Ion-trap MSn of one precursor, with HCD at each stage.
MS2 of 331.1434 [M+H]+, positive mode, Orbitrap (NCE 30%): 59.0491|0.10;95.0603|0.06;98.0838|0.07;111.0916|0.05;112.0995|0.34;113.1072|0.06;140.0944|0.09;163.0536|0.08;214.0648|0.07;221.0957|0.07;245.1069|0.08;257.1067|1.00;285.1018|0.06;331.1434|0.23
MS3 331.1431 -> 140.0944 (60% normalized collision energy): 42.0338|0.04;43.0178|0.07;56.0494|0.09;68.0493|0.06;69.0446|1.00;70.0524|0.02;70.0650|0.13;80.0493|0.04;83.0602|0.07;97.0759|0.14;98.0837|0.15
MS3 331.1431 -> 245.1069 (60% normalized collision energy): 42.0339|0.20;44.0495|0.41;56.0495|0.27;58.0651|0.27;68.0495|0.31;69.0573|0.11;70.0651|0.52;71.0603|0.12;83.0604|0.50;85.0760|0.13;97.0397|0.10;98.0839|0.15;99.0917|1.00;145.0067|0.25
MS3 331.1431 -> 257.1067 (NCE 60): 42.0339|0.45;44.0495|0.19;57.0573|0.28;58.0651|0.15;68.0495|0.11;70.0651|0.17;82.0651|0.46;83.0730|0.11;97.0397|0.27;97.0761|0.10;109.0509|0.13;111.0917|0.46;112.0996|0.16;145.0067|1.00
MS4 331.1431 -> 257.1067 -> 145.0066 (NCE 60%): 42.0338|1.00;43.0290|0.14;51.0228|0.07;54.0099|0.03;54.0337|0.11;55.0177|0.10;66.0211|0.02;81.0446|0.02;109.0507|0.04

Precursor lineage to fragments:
C13H23N4O4S+ -(C6H11N2O3S)-> C7H12N2O+
C13H23N4O4S+ -(C4H6O2)-> C9H17N4O2S+
C13H23N4O4S+ -(C3H6O2)-> C10H17N4O2S+ -(C6H12N2)-> C4H5N2O2S+
Which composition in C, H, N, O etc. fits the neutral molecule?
C13H22N4O4S
Proposed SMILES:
CCOCC(=O)N1CCCN(S(=O)(=O)c2cnn(C)c2)CC1
